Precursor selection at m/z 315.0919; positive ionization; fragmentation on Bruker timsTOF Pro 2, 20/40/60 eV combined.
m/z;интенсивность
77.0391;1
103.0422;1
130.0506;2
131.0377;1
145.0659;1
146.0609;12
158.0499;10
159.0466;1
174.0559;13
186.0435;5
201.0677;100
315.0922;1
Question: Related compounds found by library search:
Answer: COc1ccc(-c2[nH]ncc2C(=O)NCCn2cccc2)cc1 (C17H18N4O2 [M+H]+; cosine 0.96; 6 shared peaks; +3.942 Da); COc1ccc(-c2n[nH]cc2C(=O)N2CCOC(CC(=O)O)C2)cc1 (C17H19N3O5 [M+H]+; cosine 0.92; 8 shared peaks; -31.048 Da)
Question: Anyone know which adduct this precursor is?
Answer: [M+H]+
Question: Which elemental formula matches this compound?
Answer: C15H14N4O2S
Question: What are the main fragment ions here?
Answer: 186.0435 C10H6N2O2+
Question: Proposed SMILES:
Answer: COc1ccc(-c2n[nH]cc2C(=O)NCc2cscn2)cc1
